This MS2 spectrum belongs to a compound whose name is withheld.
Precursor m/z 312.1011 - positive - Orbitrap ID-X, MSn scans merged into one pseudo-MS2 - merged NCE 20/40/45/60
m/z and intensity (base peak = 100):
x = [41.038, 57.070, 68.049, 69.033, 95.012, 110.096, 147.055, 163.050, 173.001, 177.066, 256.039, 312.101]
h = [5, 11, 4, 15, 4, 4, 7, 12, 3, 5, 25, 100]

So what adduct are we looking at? [M+H]+
Formula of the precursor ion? C13H18N3O4S+
Annotate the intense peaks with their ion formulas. 256.039 C9H10N3O4S+; 163.050 C8H7N2O2+; 147.055 C8H7N2O+; 69.033 C4H5O+; 57.070 C4H9+
Which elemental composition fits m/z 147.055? C8H7N2O+
What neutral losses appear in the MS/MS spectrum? C4H8 (butene) to 256.039
Write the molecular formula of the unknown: C13H17N3O4S
Compound: 5-(5-CYCLOPROPYL-1,3,4-OXADIAZOL-2-YL)-N-(2-METHYLPROPYL)FURAN-2-SULFONAMIDE
Proposed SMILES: CC(C)CNS(=O)(=O)c1ccc(-c2nnc(C3CC3)o2)o1
